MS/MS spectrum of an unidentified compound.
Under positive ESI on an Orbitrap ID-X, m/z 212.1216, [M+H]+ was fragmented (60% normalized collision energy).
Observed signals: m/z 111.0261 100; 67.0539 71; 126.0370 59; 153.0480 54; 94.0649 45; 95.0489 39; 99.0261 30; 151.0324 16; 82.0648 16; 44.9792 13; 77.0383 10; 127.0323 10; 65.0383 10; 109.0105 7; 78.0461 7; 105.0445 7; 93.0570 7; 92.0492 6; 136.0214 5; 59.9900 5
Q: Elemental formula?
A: C10H17N3S
Q: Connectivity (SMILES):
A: CCCNC1CCc2nc(N)sc2C1
